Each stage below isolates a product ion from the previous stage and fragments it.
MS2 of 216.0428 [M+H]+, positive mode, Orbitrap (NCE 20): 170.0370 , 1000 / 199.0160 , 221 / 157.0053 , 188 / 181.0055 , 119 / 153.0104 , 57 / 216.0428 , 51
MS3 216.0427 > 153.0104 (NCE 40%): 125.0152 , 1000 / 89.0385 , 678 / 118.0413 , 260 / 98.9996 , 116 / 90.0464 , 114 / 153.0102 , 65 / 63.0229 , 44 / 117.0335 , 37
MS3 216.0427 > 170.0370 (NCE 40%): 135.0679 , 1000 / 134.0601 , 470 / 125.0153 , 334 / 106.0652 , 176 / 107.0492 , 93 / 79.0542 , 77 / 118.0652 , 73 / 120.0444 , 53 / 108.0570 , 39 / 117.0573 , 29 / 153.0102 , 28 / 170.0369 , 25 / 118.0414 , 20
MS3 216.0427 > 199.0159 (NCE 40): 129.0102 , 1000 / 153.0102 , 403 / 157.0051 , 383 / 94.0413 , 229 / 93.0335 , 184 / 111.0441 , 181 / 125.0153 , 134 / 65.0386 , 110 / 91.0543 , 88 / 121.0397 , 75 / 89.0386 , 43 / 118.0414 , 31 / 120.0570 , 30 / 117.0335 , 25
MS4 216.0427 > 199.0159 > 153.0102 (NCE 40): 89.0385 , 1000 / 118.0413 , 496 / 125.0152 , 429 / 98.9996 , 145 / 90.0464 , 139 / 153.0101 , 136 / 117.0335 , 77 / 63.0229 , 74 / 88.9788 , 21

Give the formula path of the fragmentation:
C9H11ClNO3+ -(CH5NO2)-> C8H6ClO+
C9H11ClNO3+ -(CH2O2)-> C8H9ClNO+
C9H11ClNO3+ -(H3N)-> C9H8ClO3+ -(CH2O2)-> C8H6ClO+
Question: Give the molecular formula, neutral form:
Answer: C9H10ClNO3
Question: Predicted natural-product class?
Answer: Amino acids and Peptides > Small peptides
Question: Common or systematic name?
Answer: 3-Chloro-L-tyrosine
Question: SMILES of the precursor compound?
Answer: Oc1ccc(CC(N)C(=O)O)cc1Cl
Question: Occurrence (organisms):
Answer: Homo sapiens
